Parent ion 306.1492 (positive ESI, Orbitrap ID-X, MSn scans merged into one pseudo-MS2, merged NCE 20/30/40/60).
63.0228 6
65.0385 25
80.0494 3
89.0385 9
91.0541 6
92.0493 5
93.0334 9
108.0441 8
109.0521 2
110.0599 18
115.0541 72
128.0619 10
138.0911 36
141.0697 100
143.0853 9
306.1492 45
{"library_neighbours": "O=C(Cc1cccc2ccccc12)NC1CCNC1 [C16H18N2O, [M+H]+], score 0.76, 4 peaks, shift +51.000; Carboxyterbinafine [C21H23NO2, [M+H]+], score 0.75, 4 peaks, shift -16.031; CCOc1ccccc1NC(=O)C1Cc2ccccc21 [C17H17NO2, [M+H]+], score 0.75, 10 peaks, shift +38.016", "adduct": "[M+H]+", "formula": "C20H19NO2", "groups": "amide; benzene ring", "smiles": "c1ccc2cccc(CC(=O)Nc3ccc(OCC)cc3)c2c1"}
